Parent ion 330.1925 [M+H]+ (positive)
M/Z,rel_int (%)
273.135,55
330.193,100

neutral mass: 329.1852
formula: C17H23N5O2
class: Organoheterocyclic compounds > Diazinanes > Piperazines
smiles: CN1CCN(c2ncc3c(=O)n(CC4CCCO4)ccc3n2)CC1
instrument: Orbitrap ID-X
collision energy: 20% (normalized)
